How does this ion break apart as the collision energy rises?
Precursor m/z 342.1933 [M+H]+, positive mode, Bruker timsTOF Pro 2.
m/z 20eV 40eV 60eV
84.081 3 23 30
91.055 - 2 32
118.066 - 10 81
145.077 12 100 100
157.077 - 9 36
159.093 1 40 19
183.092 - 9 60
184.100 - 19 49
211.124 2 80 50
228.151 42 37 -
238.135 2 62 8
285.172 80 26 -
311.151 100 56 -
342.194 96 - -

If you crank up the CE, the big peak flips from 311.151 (C17H19N4O2+) to 145.077 (C9H9N2+).
fragments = 311.151 C17H19N4O2+; 285.172 C16H21N4O+; 238.135 C15H16N3+; 228.151 C14H18N3+; 211.124 C14H15N2+; 184.100 C12H12N2+; 183.092 C12H11N2+; 159.093 C10H11N2+
formula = C18H23N5O2
smiles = C1CCC(c2nc(-c3ccccc3)c[nH]2)N(C(=O)CNC(=O)NC)C1
name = 3-methyl-1-{2-oxo-2-[2-(4-phenyl-1H-imidazol-2-yl)piperidin-1-yl]ethyl}urea
